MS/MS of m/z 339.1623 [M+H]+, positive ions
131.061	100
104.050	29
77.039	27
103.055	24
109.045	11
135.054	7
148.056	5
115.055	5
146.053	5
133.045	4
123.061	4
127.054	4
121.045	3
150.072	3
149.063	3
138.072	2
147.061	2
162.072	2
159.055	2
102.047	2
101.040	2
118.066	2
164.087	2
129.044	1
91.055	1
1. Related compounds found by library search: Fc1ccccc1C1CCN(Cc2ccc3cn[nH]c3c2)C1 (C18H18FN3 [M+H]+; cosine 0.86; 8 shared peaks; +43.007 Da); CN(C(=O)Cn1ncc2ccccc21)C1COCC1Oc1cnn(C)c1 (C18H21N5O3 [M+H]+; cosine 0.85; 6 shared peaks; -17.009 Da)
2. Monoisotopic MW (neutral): 338.1543
3. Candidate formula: C19H19FN4O
4. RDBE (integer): 12
5. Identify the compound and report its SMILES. O=C(Cn1cc2ccccc2n1)N1CCNCC1c1cccc(F)c1
6. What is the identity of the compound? 1-[2-(3-fluorophenyl)piperazin-1-yl]-2-(2H-indazol-2-yl)ethan-1-one
7. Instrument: Bruker timsTOF Pro 2
8. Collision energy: 60 eV
9. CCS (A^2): 181.9
